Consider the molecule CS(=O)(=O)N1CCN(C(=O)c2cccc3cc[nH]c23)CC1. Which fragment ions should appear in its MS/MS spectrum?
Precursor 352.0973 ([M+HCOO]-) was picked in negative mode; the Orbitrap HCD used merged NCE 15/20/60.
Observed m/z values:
mz,intensity,formula
41.9981,8,CNO-
44.9977,6,
93.9963,14,CH4NO2S-
116.0501,14,C8H6N-
141.0453,4,C9H5N2-
159.0557,12,C9H7N2O-
185.0714,21,C11H9N2O-
228.1136,13,C13H14N3O-
306.0912,100,C14H16N3O3S-
